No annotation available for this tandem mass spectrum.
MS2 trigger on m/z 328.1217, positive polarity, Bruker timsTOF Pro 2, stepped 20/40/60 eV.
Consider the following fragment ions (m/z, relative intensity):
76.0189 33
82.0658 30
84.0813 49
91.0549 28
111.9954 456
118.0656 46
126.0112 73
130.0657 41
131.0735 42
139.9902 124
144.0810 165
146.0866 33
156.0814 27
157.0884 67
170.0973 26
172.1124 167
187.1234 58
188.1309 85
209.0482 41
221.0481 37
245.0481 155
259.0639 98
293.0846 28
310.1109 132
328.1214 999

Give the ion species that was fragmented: [M+H]+
What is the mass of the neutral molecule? 327.1138
Determine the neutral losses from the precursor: H2O (water) to 310.1109
Write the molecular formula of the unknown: C18H18ClN3O
Inferred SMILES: O=C(c1ccc(Cl)cn1)N1CC2CCCN2Cc2ccccc21
